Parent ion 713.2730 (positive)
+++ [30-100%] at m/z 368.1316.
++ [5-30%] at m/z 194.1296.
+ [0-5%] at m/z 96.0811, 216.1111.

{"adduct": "[2M+Na]+", "formula": "C14H18F3N5O2", "smiles": "CCc1nnc(CN2CCCCC2c2nnc(CC(F)(F)F)o2)o1", "instrument": "Bruker timsTOF Pro 2", "collision_energy": "20/40/60 eV combined", "ccs": "250.9"}
